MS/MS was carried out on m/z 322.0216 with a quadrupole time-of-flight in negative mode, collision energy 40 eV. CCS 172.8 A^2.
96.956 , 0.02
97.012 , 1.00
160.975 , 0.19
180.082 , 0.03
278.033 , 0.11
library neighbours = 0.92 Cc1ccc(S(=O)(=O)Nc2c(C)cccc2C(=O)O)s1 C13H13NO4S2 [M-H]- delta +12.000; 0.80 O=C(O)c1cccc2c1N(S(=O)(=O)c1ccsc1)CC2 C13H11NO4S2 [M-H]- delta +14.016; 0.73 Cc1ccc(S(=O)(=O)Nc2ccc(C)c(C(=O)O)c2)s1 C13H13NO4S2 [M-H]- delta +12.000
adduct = [M-H]-
candidate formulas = C14H13NO4S2 (+0.9 ppm), C17H10ClN3S (+1.5 ppm), C10H9F3N3O4P (+1.9 ppm); 80 CHNOPSFCl formulas within 10 ppm
formula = C14H13NO4S2
fragments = 278.033 C13H12NO2S2-; 160.975 C5H5O2S2-; 97.012 C5H5S-
neutral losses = CO2 (carbon dioxide) to 278.033
smiles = Cc1ccc(S(=O)(=O)N2CC(C(=O)O)c3ccccc32)s1
